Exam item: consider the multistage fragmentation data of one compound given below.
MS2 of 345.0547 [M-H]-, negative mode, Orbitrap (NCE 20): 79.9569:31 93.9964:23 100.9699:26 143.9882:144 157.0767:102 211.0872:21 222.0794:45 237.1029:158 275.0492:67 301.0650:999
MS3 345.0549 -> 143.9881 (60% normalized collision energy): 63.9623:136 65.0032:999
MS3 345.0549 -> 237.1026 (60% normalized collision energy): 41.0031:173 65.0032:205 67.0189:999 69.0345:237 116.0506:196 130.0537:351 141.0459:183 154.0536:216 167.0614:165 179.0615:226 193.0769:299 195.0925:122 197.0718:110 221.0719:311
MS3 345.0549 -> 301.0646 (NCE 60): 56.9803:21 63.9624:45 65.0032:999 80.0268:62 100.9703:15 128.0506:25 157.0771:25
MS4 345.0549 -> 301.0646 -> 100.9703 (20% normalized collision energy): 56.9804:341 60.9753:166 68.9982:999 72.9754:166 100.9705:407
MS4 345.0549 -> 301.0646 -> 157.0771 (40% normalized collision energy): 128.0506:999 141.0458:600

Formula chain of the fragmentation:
C16H13N2O5S- -(C11H9N2O2)-> C5H4O3S-
C16H13N2O5S- -(CO2)-> C15H13N2O3S- -(C5H4O3S)-> C10H9N2-
FORMULA	C16H14N2O5S
SMILES	Cc1oc(C(=O)O)cc1S(=O)(=O)N(C)c1cccc2cccnc12
